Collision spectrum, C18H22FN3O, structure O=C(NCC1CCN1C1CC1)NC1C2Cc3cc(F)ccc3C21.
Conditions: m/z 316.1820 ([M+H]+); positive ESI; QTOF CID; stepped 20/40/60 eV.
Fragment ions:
164.088, 100 C10H11FN+ | 316.183, 72 C18H23FN3O+ | 70.065, 59 C4H8N+ | 147.061, 40 C10H8F+ | 247.125, 25 C14H16FN2O+ | 110.097, 20 C7H12N+ | 146.053, 12 C10H7F+ | 127.054, 11 C10H7+ | 153.103, 6 C8H13N2O+ | 127.123, 5 C7H15N2+ | 113.071, 2 C5H9N2O+.
Collision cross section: 180.1
